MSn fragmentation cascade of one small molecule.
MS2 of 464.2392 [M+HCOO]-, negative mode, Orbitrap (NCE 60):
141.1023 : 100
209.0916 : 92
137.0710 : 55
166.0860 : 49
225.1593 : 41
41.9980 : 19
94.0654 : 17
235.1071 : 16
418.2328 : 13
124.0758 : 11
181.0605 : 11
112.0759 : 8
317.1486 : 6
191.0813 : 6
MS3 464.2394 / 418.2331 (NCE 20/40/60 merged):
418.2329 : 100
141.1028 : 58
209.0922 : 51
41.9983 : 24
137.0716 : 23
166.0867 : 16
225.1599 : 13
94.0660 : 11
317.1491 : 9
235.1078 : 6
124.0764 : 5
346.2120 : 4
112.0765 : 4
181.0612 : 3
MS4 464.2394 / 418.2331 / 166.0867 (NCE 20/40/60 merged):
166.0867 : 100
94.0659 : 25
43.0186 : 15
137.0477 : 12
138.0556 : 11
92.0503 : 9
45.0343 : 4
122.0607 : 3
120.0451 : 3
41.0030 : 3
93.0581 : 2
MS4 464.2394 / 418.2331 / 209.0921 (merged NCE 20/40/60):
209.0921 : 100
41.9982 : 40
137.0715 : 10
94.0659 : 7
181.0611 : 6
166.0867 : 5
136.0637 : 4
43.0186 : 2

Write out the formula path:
C23H34N3O7-, minus CH2O2 gives C22H32N3O5-, minus C13H20N2O3 gives C9H12NO2-
C23H34N3O7-, minus CH2O2 gives C22H32N3O5-, minus C12H19NO2 gives C10H13N2O3-
formula: C22H33N3O5
smiles: CCOC(=O)c1c(C)[nH]c(C(=O)N2CCC(CC(=O)NCC3CCCO3)CC2)c1C
